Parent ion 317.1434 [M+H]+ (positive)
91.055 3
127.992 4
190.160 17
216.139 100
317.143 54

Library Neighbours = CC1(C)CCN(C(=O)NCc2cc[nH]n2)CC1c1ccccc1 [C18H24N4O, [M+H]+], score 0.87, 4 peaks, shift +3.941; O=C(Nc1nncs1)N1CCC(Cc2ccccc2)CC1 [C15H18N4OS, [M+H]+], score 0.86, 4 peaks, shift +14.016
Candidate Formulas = C16H20N4OS (+1.1 ppm), C18H21ClN2O (+6.0 ppm), C12H20N4O6 (-6.8 ppm), C10H25ClN4O3S (+8.0 ppm); 42 CHNOPSFCl formulas within 10 ppm
Formula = C16H20N4OS
Diagnostic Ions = 91.055 = benzyl/tropylium
Smiles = CC1(C)CCN(C(=O)Nc2nncs2)CC1c1ccccc1
Instrument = Bruker timsTOF Pro 2
Collision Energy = 20 eV
Ccs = 169.4
